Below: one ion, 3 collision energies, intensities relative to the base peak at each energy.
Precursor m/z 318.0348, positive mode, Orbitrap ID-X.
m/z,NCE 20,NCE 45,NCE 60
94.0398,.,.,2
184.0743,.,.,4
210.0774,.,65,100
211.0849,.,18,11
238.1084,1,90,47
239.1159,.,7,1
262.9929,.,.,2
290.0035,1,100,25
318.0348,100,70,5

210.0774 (C11H8N5+) becomes the base peak at high energy, while 318.0348 (C13H13BrN5+) holds that role at low energy.
Ion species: [M+H]+. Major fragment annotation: 290.0035 C11H9BrN5+; 238.1084 C13H12N5+; 211.0849 C11H9N5+; 210.0774 C11H8N5+. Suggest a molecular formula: C13H12BrN5. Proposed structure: CCn1cnc2c(Nc3cccc(Br)c3)ncnc21.
